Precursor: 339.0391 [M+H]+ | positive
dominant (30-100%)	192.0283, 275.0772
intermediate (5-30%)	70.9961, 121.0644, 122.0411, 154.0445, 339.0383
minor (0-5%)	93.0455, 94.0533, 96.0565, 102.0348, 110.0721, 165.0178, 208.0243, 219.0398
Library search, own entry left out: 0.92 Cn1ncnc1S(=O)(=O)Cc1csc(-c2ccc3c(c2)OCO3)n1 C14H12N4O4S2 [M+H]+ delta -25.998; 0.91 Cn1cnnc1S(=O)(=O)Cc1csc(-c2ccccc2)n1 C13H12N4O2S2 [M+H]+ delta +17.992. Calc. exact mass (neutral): 338.0307. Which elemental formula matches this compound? C13H11FN4O2S2. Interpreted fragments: 192.0283 C10H7FNS+. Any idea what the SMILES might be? Cn1ncnc1S(=O)(=O)Cc1csc(-c2ccccc2F)n1. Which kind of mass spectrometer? Bruker timsTOF Pro 2. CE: stepped 20/40/60 eV. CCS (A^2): 166.9.
